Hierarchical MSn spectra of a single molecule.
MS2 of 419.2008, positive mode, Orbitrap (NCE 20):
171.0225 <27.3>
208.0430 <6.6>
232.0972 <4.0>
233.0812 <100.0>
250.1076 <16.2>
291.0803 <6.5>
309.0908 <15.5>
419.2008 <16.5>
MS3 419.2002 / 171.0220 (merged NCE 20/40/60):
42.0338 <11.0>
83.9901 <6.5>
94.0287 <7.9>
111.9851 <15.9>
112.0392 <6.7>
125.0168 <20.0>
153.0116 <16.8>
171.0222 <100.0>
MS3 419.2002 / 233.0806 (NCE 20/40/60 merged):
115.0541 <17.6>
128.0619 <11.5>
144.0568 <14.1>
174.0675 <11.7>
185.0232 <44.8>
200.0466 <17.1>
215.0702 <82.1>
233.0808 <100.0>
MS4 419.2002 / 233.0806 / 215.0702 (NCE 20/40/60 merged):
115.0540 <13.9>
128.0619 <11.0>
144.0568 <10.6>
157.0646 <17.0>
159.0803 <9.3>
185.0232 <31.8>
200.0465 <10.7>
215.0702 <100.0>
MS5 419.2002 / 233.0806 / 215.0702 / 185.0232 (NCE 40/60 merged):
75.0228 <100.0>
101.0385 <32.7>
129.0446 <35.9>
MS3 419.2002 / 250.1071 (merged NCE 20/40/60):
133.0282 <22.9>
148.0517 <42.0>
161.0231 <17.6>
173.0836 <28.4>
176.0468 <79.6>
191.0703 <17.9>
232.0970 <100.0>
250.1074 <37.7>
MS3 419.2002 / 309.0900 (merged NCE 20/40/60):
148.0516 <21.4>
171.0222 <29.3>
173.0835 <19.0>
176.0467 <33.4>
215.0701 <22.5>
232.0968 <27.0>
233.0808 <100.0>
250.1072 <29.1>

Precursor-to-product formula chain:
C22H31N2O4S+, minus C16H24O2 gives C6H7N2O2S+
C22H31N2O4S+, minus C9H18N2S gives C13H13O4+, minus H2O gives C13H11O3+, minus C2H6 gives C11H5O3+
C22H31N2O4S+, minus C9H15NS gives C13H16NO4+
C22H31N2O4S+, minus C8H14 gives C14H17N2O4S+
{"adduct": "[M+H]+", "formula": "C22H30N2O4S", "smiles": "COc1ccc(OC)c(C2NC(=S)NC(C)=C2C(=O)OC2CCC(C)C(C)C2)c1"}
